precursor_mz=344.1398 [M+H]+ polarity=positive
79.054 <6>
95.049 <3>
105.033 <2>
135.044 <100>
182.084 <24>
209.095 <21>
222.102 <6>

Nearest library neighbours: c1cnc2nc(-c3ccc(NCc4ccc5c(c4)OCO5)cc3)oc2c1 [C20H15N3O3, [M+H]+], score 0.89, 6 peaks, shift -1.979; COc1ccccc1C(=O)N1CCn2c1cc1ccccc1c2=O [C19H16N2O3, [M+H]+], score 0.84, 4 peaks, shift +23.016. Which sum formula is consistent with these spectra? C21H17N3O2. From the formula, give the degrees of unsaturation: 15. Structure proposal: c1cc(CNc2cccc(-c3nc4ccccc4[nH]3)c2)cc2c1OCO2. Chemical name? 3-(1H-benzimidazol-2-yl)-N-(1,3-benzodioxol-5-ylmethyl)aniline. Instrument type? Orbitrap ID-X. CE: 60% (normalized).
